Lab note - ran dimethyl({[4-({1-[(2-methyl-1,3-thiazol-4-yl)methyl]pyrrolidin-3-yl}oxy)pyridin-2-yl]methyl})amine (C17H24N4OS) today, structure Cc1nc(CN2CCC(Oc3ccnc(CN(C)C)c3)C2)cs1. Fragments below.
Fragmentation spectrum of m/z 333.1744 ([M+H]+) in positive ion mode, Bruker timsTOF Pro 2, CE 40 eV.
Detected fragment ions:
112.022 <1.00> 181.080 <0.35> 70.995 <0.06>
153.103 <0.04>
CCS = 181.0
